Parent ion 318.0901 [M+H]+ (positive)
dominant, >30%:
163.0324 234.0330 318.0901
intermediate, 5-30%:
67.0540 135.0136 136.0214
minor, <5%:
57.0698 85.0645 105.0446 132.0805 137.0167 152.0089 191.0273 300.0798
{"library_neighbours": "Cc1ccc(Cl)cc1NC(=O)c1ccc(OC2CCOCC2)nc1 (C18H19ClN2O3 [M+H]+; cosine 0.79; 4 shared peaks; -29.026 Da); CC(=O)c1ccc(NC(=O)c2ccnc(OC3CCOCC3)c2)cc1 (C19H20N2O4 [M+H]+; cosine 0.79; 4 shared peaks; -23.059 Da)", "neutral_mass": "317.0834", "candidate_formulas": "C15H15N3O3S (-1.9 ppm), C13H9F2N7O (-2.7 ppm), C9H21Cl2N5OS (-4.9 ppm); 30 CHNOPSFCl formulas within 5 ppm", "formula": "C15H15N3O3S", "neutral_losses": "H2O (water) to 300.0798", "groups": "pyridine; thiophene; pyrimidine", "smiles": "Cn1c(=O)n(CC2CCCO2)c(=O)c2c3cccnc3sc21", "instrument": "Orbitrap ID-X, MSn scans merged into one pseudo-MS2", "collision_energy": "NCE 20/30/40/60 merged"}
